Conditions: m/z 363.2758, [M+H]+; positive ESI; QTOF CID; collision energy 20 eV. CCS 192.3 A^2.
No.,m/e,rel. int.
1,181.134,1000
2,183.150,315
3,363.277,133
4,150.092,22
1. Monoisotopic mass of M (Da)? 362.2682
2. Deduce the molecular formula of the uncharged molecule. C20H34N4O2
3. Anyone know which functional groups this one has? methoxy, secondary amine, urea, pyridine, piperidine
4. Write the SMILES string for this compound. COc1c(C)cnc(CN(C)C(=O)NC2CC(C)(C)NC(C)(C)C2)c1C
